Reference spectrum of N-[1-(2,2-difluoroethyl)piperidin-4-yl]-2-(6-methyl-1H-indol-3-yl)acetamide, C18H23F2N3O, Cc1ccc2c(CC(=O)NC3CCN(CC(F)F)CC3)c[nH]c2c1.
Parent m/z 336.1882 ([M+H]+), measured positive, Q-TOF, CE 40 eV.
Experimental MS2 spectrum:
92.031(2)
94.047(3)
120.062(6)
144.081(100)
146.080(3)
148.094(49)
165.120(3)
172.076(3)
